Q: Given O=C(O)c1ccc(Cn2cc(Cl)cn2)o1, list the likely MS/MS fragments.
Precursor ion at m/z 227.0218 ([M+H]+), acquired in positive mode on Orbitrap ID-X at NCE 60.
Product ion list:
peak_mz	rel. int.
50.0149	2
51.0227	29
53.0383	9
69.0331	23
79.0174	100
97.0280	27
125.0229	17
